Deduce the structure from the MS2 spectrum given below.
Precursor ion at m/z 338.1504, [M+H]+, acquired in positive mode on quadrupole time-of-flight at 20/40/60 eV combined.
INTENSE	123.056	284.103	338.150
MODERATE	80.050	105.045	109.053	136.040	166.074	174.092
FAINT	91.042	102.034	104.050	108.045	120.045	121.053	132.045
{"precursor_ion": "C19H20N3O3+", "formula": "C19H19N3O3", "groups": "amide; nitrile; benzene ring; pyridine", "smiles": "N#Cc1ccc(OCC(=O)NCc2ccnc(OCC3CC3)c2)cc1"}
